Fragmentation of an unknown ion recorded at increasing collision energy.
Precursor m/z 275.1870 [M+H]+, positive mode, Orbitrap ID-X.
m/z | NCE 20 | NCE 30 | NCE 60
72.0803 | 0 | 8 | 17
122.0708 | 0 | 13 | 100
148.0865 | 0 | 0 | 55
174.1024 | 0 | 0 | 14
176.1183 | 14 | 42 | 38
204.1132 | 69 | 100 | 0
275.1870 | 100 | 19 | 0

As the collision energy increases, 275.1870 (C15H23N4O+) gives way to 122.0708 (C6H8N3+) as the dominant ion.
{"fragments": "204.1132 C11H14N3O+; 176.1183 C10H14N3+; 174.1024 C10H12N3+; 148.0865 C8H10N3+; 122.0708 C6H8N3+; 72.0803 C4H10N+", "formula": "C15H22N4O", "smiles": "Cc1ccnc(N2CCC(C(=O)N3CCCC3)CC2)n1"}
